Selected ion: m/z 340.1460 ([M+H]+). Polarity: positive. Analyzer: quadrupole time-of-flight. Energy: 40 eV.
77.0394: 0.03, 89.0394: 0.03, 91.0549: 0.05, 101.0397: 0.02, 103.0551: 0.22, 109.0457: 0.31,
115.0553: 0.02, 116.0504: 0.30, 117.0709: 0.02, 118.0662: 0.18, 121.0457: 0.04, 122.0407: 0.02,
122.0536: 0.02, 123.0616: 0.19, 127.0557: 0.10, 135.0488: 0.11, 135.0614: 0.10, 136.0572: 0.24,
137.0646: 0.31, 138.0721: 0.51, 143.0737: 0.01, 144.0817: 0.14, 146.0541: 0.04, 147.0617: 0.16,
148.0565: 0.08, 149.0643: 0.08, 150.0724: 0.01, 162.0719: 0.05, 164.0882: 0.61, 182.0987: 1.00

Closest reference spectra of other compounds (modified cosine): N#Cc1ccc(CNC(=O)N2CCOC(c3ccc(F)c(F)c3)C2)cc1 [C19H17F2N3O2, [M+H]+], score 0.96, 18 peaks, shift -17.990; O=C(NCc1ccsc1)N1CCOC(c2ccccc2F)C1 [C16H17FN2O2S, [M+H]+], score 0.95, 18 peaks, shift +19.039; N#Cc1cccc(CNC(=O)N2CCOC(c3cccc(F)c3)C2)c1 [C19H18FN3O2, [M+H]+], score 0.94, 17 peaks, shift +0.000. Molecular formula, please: C19H18FN3O2. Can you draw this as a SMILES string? N#Cc1ccc(CNC(=O)N2CCOC(c3ccccc3F)C2)cc1.
